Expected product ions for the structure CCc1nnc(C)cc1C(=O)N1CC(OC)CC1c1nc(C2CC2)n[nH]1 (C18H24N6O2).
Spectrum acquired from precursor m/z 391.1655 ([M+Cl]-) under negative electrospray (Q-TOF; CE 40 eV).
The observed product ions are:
- s (>30%): 146.0730 [C8H8N3-],323.1607 [C17H19N6O-]
- m (5-30%): 201.0808,355.1914 [C18H23N6O2-],158.0715 [C9H8N3-],233.1049 [C11H13N4O2-],190.0977 [C10H12N3O-],121.0763 [C7H9N2-],191.0844,191.0974
